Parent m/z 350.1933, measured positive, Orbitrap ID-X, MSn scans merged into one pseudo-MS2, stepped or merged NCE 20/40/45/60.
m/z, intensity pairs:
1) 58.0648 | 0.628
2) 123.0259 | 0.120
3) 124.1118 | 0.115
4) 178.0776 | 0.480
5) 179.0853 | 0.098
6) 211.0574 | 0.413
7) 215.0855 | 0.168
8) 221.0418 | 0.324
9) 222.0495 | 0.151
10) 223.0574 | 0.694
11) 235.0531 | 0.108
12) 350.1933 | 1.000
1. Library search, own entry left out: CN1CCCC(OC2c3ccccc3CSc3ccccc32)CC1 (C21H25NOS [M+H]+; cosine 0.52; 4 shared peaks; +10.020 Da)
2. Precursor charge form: [M+H-H2O]+
3. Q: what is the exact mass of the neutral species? 367.1970
4. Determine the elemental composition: C23H29NOS
5. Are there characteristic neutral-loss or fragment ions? 58.0648 = dimethyliminium
6. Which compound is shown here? 11-)2-)(dimethylamino)methyl(cyclohexyl(-6H-benzo)c()1(benzothiepin-11-ol
7. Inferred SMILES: CN(C)CC1CCCCC1C1(O)c2ccccc2CSc2ccccc21
